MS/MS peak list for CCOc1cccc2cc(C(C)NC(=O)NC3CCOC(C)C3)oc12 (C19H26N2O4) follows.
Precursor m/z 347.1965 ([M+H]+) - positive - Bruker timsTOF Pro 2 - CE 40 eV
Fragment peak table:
'81.0704' '2', '105.0707' '6', '116.1074' '3', '133.0655' '9', '161.0601' '30', '189.0915' '100'
Ion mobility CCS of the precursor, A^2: 180.6
